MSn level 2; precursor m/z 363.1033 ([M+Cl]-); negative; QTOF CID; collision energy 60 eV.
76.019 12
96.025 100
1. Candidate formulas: C17H17FN4O2 (+1.1 ppm), C13H25FO6S (-5.1 ppm), C17H22F2O2S (+9.3 ppm), C12H24O10 (-9.3 ppm); 51 CHNOPSFCl formulas within 10 ppm
2. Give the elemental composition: C17H17FN4O2
3. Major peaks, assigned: 96.025 C5H3FN-, 76.019 C5H2N-
4. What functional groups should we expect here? amide; lactam; pyridine; aryl fluoride
5. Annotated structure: CN1C(=O)CC(CNC(=O)c2ccncc2F)C1c1cccnc1
6. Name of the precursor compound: 3-fluoro-N-{[(2R,3S)-1-methyl-5-oxo-2-(pyridin-3-yl)pyrrolidin-3-yl]methyl}pyridine-4-carboxamide
